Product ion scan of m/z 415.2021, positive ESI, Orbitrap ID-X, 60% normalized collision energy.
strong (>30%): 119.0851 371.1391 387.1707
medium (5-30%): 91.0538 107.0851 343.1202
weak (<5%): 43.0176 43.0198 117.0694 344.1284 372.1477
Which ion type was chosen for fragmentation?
[M]+
Formula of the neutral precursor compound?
C26H27N2O3+
Chemical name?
tetramethylrhodamine ethyl ester(1+)
What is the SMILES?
c12ccc(N(C)C)cc1oc1cc(=[N+](C)C)ccc-1c2-c1ccccc1C(=O)OCC
